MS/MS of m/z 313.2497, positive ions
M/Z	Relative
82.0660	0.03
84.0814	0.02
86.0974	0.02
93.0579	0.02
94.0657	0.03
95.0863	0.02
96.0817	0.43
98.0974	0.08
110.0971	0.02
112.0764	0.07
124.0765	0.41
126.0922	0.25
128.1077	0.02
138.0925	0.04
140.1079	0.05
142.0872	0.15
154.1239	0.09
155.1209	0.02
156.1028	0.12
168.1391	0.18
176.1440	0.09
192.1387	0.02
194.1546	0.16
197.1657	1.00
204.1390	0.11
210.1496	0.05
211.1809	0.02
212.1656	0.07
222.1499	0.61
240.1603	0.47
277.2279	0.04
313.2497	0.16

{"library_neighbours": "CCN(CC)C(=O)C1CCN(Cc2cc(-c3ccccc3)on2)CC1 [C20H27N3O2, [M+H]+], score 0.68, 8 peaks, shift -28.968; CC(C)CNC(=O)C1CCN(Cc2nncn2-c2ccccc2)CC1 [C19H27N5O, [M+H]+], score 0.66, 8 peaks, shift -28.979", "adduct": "[M+H]+", "formula": "C17H32N2O3", "groups": "amide; alcohol; tertiary amine; piperidine", "smiles": "CC(C)N(C)C(=O)C1CCN(CC(O)C2(O)CCCC2)CC1", "instrument": "Bruker timsTOF Pro 2", "collision_energy": "40 eV"}
